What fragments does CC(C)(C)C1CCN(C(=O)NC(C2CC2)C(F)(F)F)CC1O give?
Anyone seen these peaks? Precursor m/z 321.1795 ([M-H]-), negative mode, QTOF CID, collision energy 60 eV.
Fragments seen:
m/e	253.0254	154.1237	152.1088	144.0258	138.1300	120.0593	107.0615	99.0810	98.0417	96.0834	70.0305	68.9953
Relative intensity	7.6	14.7	8.4	5.8	11.2	4.0	4.0	9.0	6.0	3.9	7.3	100.0
annotation	-	C9H16NO-	-	-	C9H16N-	-	C6H7N2-	C6H11O-	C5H5FN-	-	C3H4NO-	CF3-
Ion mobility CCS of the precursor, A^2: 170.2
